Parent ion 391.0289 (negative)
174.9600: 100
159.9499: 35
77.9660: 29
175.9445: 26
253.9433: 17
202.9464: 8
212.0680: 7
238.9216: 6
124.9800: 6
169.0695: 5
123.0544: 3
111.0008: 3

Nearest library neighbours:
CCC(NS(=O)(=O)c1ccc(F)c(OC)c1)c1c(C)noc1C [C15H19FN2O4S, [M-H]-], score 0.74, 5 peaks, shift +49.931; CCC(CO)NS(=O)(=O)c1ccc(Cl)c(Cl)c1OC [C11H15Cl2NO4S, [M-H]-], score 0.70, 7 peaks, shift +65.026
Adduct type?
[M-H]-
Neutral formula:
C15H18Cl2N2O4S
Structural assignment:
COc1ccc(S(=O)(=O)NC2CCC(=O)NC2C2CC2)c(Cl)c1Cl
Instrument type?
Bruker timsTOF Pro 2
Collision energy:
60 eV
Collision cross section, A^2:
261.8
